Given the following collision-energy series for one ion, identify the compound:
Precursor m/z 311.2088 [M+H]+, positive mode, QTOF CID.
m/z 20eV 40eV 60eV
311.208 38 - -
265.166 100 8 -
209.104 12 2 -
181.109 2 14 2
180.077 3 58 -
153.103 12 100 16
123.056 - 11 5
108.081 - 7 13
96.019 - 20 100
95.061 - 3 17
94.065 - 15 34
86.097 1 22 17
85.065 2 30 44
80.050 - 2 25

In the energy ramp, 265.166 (C13H21N4O2+) starts as the base peak and 96.019 (C3H2N3O+) ends as it.
1. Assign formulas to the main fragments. 265.166 C13H21N4O2+, 209.104 C9H13N4O2+, 181.109 C8H13N4O+, 180.077 C8H10N3O2+, 123.056 C6H7N2O+, 96.019 C3H2N3O+, 94.065 C6H8N+, 86.097 C5H12N+
2. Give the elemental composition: C15H26N4O3
3. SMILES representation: O1CCC(n2cc(C(=O)NC(COCC)C(C)C)nn2)CC1
